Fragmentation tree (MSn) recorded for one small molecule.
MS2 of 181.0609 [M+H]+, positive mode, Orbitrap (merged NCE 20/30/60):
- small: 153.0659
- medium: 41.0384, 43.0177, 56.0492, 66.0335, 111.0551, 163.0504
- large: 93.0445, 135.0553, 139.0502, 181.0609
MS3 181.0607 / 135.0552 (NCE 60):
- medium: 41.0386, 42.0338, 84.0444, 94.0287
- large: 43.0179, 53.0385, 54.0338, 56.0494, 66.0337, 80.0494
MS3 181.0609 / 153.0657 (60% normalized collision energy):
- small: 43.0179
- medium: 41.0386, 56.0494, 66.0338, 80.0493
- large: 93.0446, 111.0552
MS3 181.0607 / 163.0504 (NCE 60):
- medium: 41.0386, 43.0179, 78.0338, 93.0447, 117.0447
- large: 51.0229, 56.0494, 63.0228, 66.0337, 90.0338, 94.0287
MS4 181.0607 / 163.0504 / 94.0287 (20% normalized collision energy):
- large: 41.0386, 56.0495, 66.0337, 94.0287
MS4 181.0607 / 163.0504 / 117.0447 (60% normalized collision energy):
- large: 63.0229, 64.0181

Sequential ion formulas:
C8H9N2O3+, minus CH2O2 gives C7H7N2O+
C8H9N2O3+, minus CO gives C7H9N2O2+
C8H9N2O3+, minus H2O gives C8H7N2O2+, minus C3H3NO gives C5H4NO+
C8H9N2O3+, minus H2O gives C8H7N2O2+, minus CH2O2 gives C7H5N2+
Formula: C8H8N2O3
Smiles: CC(=O)Nc1cccc(C(=O)O)n1
Name: 6-Acetamidopicolinic acid
